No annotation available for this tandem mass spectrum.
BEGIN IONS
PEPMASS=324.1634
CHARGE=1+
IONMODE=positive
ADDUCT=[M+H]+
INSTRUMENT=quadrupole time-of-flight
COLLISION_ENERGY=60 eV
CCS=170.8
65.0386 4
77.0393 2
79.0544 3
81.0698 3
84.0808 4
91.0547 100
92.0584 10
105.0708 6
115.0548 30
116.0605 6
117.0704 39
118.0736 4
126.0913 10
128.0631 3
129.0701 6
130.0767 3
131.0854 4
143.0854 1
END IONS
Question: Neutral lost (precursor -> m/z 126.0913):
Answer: C10H14O2S
Question: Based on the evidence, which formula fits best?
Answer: C17H25NO3S
Question: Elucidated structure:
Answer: C1CCC(Cc2ccccc2)N(C(=O)CS(=O)(=O)CCC)C1
